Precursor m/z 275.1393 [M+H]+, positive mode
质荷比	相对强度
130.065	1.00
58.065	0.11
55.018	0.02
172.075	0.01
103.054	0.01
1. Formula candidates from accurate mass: C15H18N2O3 (+1.0 ppm), C10H21F3N2OS (-2.4 ppm), C11H22F3O2P (+3.9 ppm); 10 CHNOPSFCl formulas within 5 ppm
2. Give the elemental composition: C15H18N2O3
3. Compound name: 2-{[3-(1H-indol-3-yl)propanoyl]amino}butanoic acid
4. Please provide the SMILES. CCC(NC(=O)CCc1c[nH]c2ccccc12)C(=O)O
5. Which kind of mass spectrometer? Orbitrap ID-X
6. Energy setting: NCE 60%
